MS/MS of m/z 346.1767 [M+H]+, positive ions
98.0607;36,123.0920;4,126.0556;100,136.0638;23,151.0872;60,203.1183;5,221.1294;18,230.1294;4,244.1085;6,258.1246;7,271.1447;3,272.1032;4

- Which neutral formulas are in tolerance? C11H29ClN5O3P (-0.7 ppm), C18H23N3O4 (+1.6 ppm), C21H22F3N (-2.9 ppm), C16H20FN7O (-5.5 ppm), C10H24FN5O7 (+10.0 ppm); 47 CHNOPSFCl formulas within 10 ppm
- Neutral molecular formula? C18H23N3O4
- Main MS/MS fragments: 258.1246 C14H16N3O2+, 244.1085 C13H14N3O2+, 221.1294 C12H17N2O2+, 203.1183 C12H15N2O+, 151.0872 C8H11N2O+, 136.0638 C7H8N2O+, 126.0556 C6H8NO2+, 98.0607 C5H8NO+
- Functional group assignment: amide, lactam, benzene ring
- Molecular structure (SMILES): CN1C(=O)C(C)(C)COc2ccc(NC(=O)CC3CCNC3=O)cc21
- Annotated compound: 2-(2-oxopyrrolidin-3-yl)-N-(3,3,5-trimethyl-4-oxo-2,3,4,5-tetrahydro-1,5-benzoxazepin-7-yl)acetamide
- Instrument: Bruker timsTOF Pro 2
- Collision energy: 40 eV
- Collision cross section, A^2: 184.6
